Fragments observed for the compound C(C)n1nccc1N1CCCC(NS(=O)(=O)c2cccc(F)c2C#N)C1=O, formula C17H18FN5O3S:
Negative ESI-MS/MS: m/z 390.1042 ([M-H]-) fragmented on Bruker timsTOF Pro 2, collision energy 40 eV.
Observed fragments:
mz 82.041 intensity 24 <C3H4N3-> / mz 110.073 intensity 19 <C5H8N3-> / mz 120.026 intensity 100 <C7H3FN-> / mz 122.073 intensity 18 <C6H8N3-> / mz 134.040 intensity 6 / mz 135.037 intensity 51 / mz 136.020 intensity 7 / mz 148.057 intensity 12 / mz 149.084 intensity 20 <C7H9N4-> / mz 150.104 intensity 7 <C8H12N3-> / mz 175.068 intensity 80 / mz 177.114 intensity 16 <C9H13N4-> / mz 183.988 intensity 18 <C7H3FNO2S-> / mz 187.068 intensity 7 / mz 198.998 intensity 10 <C7H4FN2O2S-> / mz 203.063 intensity 66 / mz 243.105 intensity 8 / mz 271.136 intensity 4 / mz 298.148 intensity 5 / mz 390.104 intensity 3 <C17H17FN5O3S->
